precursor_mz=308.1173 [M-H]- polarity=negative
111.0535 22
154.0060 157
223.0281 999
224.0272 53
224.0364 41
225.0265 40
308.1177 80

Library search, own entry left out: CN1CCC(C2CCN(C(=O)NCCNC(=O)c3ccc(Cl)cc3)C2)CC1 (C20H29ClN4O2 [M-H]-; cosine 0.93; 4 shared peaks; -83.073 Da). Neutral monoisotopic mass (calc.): 309.1244. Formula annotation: C15H20ClN3O2. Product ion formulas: 224.0364 C10H9ClN2O2-; 223.0281 C10H8ClN2O2-; 154.0060 C7H5ClNO-. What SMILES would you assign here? C=C(C)CN(C)C(=O)NCCNC(=O)c1ccc(Cl)cc1. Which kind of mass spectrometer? Bruker timsTOF Pro 2. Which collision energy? 20/40 eV combined. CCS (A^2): 174.8.
